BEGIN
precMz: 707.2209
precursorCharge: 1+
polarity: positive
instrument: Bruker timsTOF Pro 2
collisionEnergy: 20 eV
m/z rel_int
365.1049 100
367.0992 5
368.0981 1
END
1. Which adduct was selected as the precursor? [2M+Na]+
2. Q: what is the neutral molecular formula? C17H18N4O2S
